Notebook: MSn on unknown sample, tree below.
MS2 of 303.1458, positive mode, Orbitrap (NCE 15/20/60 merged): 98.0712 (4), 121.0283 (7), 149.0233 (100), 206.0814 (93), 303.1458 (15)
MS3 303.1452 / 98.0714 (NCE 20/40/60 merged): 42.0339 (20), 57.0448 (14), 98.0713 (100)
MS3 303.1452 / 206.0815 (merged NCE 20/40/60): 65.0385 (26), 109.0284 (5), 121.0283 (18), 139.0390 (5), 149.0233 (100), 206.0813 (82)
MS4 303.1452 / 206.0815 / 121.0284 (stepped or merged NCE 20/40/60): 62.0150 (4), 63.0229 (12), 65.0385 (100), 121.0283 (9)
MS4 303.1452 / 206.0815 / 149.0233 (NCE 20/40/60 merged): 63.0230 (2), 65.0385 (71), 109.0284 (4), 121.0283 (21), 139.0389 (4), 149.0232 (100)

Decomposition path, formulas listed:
C15H19N4O3+, minus C11H11NO3 gives C4H8N3+
C15H19N4O3+, minus C4H7N3 gives C11H12NO3+, minus C4H7NO gives C7H5O2+
C15H19N4O3+, minus C4H7N3 gives C11H12NO3+, minus C3H7N gives C8H5O3+
ADDUCT	[M+H]+
FORMULA	C15H18N4O3
SMILES	c1(C)nc(C)nn1C(C)CNC(=O)c1ccc2c(c1)OCO2
NAME	N-[2-(3,5-dimethyl-1H-1,2,4-triazol-1-yl)propyl]-1,3-benzodioxole-5-carboxamide
